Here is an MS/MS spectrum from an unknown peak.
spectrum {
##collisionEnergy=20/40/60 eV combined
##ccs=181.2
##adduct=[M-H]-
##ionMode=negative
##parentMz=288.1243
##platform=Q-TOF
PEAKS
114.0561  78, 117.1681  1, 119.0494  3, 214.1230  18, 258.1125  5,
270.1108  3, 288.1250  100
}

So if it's [M-H]-, the molecule itself is 288.1243 + 1.0073 = 289.1316 Da.
Mass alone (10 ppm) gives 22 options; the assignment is C16H19NO4, error +0.6 ppm, RDBE 8.
The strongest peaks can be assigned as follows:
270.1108 C16H16NO3-, loss of water (H2O)
258.1125 C15H16NO3-, loss of formaldehyde (CH2O)
214.1230 C14H16NO-, loss of C2H2O3
114.0561 C5H8NO2-, loss of C11H10O2
Here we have 1-[2-(3,4-dihydro-1H-2-benzopyran-1-yl)acetyl]pyrrolidine-3-carboxylic acid, C16H19NO4, whose SMILES is O=C(O)C1CCN(C(=O)CC2OCCc3ccccc32)C1.
